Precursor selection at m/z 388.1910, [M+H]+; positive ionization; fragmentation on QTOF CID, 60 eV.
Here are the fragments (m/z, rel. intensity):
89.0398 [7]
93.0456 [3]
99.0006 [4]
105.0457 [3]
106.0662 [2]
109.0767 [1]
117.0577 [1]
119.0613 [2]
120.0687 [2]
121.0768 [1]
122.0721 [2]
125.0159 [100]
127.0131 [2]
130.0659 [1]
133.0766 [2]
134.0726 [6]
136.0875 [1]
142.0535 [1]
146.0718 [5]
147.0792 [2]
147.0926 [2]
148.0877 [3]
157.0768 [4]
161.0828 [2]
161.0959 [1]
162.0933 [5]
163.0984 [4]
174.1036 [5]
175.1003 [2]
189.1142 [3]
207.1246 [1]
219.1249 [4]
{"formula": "C20H26ClN5O", "smiles": "Cc1nc(C(=O)N(C)C)nc(N2CCC(NCc3ccc(Cl)cc3)C2)c1C", "name": "4-[(3R)-3-{[(4-chlorophenyl)methyl]amino}pyrrolidin-1-yl]-N,N,5,6-tetramethylpyrimidine-2-carboxamide"}
